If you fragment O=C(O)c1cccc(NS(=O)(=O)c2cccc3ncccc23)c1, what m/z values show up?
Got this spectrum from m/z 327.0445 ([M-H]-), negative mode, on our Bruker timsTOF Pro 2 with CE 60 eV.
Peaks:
MAJOR (over 30%): [217.0777,128.0504 [C9H6N-],92.0506 [C6H6N-]]
MODERATE (5 to 30%): [144.0453,143.0614,136.0418 [C7H6NO2-],116.0506,91.0427 [C6H5N-],90.0345 [C6H4N-]]
MINOR (up to 5%): [219.0922]
CCS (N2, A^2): 170.6
